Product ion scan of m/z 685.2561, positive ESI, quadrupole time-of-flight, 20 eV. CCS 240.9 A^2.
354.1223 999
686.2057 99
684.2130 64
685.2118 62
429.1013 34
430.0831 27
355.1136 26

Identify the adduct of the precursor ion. [2M+Na]+. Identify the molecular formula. C14H19F2N3O4. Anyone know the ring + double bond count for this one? 6.
